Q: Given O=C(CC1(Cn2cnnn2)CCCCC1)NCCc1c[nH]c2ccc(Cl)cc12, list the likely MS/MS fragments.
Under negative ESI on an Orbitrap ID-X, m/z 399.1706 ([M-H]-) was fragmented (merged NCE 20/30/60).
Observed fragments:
**LARGE [above 30% of base peak]** 41.9979 [CNO-] 193.0522 371.1621
**MEDIUM [5-30%]** 41.0139 152.1068 194.1283 218.0474 219.0315 329.1403 399.1682 [C20H24ClN6O-]
**SMALL [below 5%]** 69.0199 [CHN4-] 151.1227 158.0598 163.0181 176.0259 177.1019
